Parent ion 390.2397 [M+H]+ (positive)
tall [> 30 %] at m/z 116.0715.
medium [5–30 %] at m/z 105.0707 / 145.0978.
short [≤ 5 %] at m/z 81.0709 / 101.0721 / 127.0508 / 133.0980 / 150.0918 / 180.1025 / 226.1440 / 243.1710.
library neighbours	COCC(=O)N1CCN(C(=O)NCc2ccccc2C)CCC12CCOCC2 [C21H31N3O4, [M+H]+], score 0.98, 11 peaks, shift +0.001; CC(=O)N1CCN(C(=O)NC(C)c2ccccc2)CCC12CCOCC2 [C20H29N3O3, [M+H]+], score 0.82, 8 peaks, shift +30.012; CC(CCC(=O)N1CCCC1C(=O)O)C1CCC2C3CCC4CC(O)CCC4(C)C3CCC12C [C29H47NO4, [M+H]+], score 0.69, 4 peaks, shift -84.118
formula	C21H31N3O4
precursor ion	C21H32N3O4+
smiles	COCC(=O)N1CCN(C(=O)NCc2cccc(C)c2)CCC12CCOCC2
instrument	Bruker timsTOF Pro 2
collision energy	40 eV
ccs	187.5
